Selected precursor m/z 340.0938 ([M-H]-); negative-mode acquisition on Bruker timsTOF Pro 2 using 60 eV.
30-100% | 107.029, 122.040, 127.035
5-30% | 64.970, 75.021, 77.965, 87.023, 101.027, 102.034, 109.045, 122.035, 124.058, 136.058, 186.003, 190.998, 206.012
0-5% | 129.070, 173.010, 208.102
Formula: C15H17F2N3O2S
Inferred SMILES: Cc1cc(S(=O)(=O)NCC2CCn3ccnc3C2)c(F)cc1F
